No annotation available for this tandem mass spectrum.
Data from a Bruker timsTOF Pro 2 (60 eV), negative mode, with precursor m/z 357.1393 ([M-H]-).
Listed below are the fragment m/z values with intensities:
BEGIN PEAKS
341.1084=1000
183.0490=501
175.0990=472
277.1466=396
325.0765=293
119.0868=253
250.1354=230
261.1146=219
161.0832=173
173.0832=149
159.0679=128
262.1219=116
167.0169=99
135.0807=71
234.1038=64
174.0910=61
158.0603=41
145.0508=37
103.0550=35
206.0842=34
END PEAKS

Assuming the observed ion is [M-H]-, M is 357.1393 + 1.0073 = 358.1466 Da.
At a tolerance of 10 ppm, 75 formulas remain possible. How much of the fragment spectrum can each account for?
C18H22N4O2S +0.6 ppm, 99%
C15H23FN4O3S -2.6 ppm, 98%
C13H17F3N8O -3.3 ppm, 92%
C15H20F2N4O4 +3.7 ppm, 92%
C11H19FN10OS +4.9 ppm, 90%
Fragment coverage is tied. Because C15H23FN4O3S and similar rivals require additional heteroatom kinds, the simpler C18H22N4O2S is chosen (+0.6 ppm; RDBE 10).
Annotated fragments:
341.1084 C17H17N4O2S-, loss of CH4
183.0490 C9H11O2S-, loss of C9H10N4
175.0990 C9H11N4-, loss of C9H10O2S
161.0832 C8H9N4-, loss of C10H12O2S
119.0868 C9H11-, loss of C9H10N4O2S
Bond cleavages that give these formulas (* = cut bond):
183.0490 *S(=O)(=O)c1ccc(C(C)C)cc1
175.0990 *Nc1ccc2nnc(C(C)C)n2c1
119.0868 *c1ccc(C(C)C)cc1
Assigned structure CC(C)c1ccc(S(=O)(=O)Nc2ccc3nnc(C(C)C)n3c2)cc1; molecular formula C18H22N4O2S.
